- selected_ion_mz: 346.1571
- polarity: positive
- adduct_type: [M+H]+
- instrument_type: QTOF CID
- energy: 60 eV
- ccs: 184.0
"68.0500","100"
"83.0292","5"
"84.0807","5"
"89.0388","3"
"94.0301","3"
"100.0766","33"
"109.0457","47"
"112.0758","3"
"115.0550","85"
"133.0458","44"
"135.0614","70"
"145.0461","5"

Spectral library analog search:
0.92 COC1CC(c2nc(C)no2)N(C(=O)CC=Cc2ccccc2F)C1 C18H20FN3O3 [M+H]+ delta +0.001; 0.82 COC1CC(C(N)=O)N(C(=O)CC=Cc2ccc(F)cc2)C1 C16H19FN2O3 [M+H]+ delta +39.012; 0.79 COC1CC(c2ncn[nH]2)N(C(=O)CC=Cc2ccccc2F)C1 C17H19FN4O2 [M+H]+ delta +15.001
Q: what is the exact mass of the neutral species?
345.1489
Deduce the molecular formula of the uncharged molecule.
C18H20FN3O3
Parent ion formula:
C18H21FN3O3+
Name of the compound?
4-(3-fluorophenyl)-1-[(2R,4R)-4-methoxy-2-(3-methyl-1,2,4-oxadiazol-5-yl)pyrrolidin-1-yl]but-3-en-1-one
Putative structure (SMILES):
COC1CC(c2nc(C)no2)N(C(=O)CC=Cc2cccc(F)c2)C1
